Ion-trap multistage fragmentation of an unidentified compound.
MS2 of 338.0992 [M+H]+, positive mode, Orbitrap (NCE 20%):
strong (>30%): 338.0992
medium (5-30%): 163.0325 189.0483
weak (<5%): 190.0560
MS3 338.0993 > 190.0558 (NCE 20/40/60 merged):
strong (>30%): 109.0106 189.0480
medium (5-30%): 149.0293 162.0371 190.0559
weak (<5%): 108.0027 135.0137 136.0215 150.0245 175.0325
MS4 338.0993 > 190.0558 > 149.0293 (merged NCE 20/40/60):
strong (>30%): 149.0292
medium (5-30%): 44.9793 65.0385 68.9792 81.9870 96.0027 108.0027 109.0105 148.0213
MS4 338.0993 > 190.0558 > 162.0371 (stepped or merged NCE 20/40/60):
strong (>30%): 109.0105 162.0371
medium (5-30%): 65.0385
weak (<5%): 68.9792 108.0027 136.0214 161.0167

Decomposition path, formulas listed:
C15H20N3O2S2+ -(C5H10NO2S)-> C10H10N2S+ -(C2H3N)-> C8H7NS+
C15H20N3O2S2+ -(C5H10NO2S)-> C10H10N2S+ -(CH2N)-> C9H8NS+
formula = C15H19N3O2S2
smiles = CN(CC1CN(c2nc3ccccc3s2)C1)S(=O)(=O)C1CC1
